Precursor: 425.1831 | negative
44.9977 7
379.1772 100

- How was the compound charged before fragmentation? [M+HCOO]-
- MolecularFormula: C21H24N4O3
- Main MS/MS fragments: 379.1772 C21H23N4O3-
- Suggested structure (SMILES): C(=O)(c1cccn1C)N1CCN(C(=O)Cc2c[nH]c3ccc(OC)cc23)CC1
- Which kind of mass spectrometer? Orbitrap ID-X
- Energy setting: NCE 15
